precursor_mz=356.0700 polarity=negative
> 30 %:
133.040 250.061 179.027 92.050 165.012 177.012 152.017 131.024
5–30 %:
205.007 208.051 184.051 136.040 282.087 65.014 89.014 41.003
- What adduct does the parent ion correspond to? [M-H]-
- what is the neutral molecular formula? C17H15N3O4S
- Formula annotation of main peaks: 179.027 C8H7N2OS-, 177.012 C8H5N2OS-, 165.012 C7H5N2OS-, 133.040 C7H5N2O-, 92.050 C6H6N-
- What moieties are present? ester, amide, methoxy, nitrile, thioether, benzene ring, pyridine
- Elucidated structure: COC(=O)c1ccccc1NC(=O)CSc1[nH]c(=O)cc(C)c1C#N
- Which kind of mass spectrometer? Orbitrap ID-X, MSn scans merged into one pseudo-MS2
- CE: merged NCE 20/30/40/60
